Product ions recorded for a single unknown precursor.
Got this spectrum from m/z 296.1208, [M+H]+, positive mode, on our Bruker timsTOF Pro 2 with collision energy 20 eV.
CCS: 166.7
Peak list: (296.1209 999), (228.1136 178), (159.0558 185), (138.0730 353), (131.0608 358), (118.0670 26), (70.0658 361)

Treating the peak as [M+H]+ leaves a neutral of 296.1208 - 1.0073 = 295.1135 Da.
Of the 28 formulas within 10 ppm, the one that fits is C14H15F2N3O2 (+1.0 ppm, RDBE 8).
Peak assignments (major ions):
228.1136 C13H14N3O+, loss of CH2F2O
159.0558 C9H7N2O+, loss of C5H9F2NO
138.0730 C5H10F2NO+, loss of C9H6N2O
131.0608 C8H7N2+, loss of C6H9F2NO2
70.0658 C4H8N+, loss of C10H8F2N2O2; pyrrolinium (proline/pyrrolidine immonium)
Proposed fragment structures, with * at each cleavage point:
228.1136 *C1CCN(C(=O)Cc2n[nH]c3ccccc23)C1
159.0558 *C(=O)Cc1n[nH]c2ccccc12
138.0730 *N1CCC(OC(F)F)C1
131.0608 *Cc1n[nH]c2ccccc12
Verdict: 1-[(3S)-3-(difluoromethoxy)pyrrolidin-1-yl]-2-(1H-indazol-3-yl)ethan-1-one, formula C14H15F2N3O2, SMILES O=C(Cc1n[nH]c2ccccc12)N1CCC(OC(F)F)C1.
